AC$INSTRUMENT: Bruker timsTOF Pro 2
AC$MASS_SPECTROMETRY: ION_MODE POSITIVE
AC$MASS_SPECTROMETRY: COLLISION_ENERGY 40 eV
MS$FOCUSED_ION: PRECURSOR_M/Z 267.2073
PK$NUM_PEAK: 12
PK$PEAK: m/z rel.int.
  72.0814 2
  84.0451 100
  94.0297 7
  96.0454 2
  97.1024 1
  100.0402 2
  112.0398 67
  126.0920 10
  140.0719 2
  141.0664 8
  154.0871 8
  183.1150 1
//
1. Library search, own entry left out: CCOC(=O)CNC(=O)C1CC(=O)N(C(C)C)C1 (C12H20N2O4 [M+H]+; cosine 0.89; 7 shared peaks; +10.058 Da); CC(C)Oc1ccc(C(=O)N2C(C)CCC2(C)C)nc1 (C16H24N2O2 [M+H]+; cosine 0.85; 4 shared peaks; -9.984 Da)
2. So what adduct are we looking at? [M+H]+
3. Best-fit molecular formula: C15H26N2O2
4. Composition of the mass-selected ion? C15H27N2O2+
5. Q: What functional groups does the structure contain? amide; lactam
6. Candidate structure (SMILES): O=C(C1CC(=O)N(C(C)C)C1)N1CC(C)(C)C1(C)C
